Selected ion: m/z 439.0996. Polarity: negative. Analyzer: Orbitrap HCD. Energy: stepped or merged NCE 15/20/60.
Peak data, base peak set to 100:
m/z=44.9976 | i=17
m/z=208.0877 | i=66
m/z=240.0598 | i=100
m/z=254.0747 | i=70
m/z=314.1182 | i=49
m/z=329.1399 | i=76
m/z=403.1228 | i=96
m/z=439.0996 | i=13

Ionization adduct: [M+Cl]-
Proposed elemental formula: C22H20N4O2S
Which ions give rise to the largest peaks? 403.1228 C22H19N4O2S-; 240.0598 C13H10N3S-; 208.0877 C13H10N3-
Assigned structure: COc1ccc(NC(=O)CSc2cc(C)nc3c(-c4ccccc4)cnn23)cc1
